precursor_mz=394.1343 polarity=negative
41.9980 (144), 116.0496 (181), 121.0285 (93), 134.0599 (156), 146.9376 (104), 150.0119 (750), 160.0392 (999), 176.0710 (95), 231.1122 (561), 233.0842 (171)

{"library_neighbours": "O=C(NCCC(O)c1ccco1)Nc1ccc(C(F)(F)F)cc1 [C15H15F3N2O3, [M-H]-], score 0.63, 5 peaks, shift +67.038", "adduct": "[M-H]-", "neutral_mass": "395.1416", "candidate_formulas": "C20H21N5O2S (0.0 ppm), C11H25Cl2F2N7O2 (+0.2 ppm), C16H26FNO7S (+0.4 ppm), C12H29Cl2FN5O2P (-1.1 ppm), C20H18F5N3 (-1.3 ppm); 61 CHNOPSFCl formulas within 5 ppm", "formula": "C20H21N5O2S", "diagnostic_ions": "41.9980 = cyanate", "smiles": "O=C(CNC(=O)c1ccccc1)NC1CCN(c2nc3cccnc3s2)CC1", "instrument": "Orbitrap ID-X", "collision_energy": "NCE 45"}
